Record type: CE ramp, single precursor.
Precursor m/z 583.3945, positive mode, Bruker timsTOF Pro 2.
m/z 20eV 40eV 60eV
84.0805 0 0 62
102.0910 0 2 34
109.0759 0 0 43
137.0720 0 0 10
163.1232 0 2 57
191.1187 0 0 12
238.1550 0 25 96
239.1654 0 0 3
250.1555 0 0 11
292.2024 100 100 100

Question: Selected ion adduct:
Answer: [2M+H]+
Question: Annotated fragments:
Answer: 292.2024 C16H26N3O2+, 250.1555 C13H20N3O2+, 238.1550 C12H20N3O2+, 191.1187 C11H15N2O+, 137.0720 C7H9N2O+, 109.0759 C6H9N2+, 102.0910 C5H12NO+, 84.0805 C5H10N+
Question: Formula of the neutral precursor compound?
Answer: C16H25N3O2
Question: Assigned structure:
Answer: Cc1n[nH]c(C)c1CC(=O)N1CCCC(OCC2CC2)C1
Question: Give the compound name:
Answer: 1-[3-(cyclopropylmethoxy)piperidin-1-yl]-2-(3,5-dimethyl-1H-pyrazol-4-yl)ethan-1-one
